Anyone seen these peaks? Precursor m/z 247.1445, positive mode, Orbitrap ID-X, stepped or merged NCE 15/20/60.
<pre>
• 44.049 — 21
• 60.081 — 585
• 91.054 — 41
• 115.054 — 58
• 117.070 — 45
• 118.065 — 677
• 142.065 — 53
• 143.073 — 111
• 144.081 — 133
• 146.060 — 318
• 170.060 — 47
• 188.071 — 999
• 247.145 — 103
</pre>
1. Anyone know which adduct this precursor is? [M]+
2. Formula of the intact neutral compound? C14H19N2O2+
3. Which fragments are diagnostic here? 60.081 = protonated trimethylamine
4. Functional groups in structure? carboxylic acid, quaternary ammonium, benzene ring, indole
5. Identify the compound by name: Hypaphorine
6. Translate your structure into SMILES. C(=O)(O)C(Cc1c[nH]c2ccccc12)[N+](C)(C)C
7. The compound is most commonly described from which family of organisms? Fabaceae
